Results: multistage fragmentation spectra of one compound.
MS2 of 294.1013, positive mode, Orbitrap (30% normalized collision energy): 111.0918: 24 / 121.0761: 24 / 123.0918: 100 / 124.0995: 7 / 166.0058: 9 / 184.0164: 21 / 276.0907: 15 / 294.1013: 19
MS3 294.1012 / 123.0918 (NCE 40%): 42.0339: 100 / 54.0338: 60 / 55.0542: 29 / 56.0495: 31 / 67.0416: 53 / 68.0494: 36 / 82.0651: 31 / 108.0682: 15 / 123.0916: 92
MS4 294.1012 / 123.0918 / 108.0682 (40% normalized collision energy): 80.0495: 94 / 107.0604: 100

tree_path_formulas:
C14H17ClN3O2+, minus C7H6ClNO2 gives C7H11N2+, minus CH3 gives C6H8N2+
ADDUCT: [M+H]+
FORMULA: C14H16ClN3O2
SMILES: CCc1nn(C)cc1CNc1ccc(Cl)c(C(=O)O)c1
